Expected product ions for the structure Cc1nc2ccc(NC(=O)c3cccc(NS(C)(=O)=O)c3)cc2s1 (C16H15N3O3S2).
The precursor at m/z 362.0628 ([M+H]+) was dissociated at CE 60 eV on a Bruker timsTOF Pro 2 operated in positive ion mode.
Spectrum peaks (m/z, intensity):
strong (>30%): 92.0501 [C6H6N+] 120.0453 [C7H6NO+]
medium (5-30%): 65.0390 91.0425 [C6H5N+] 137.0300 164.0409 [C8H8N2S+] 191.0281 [C9H7N2OS+]
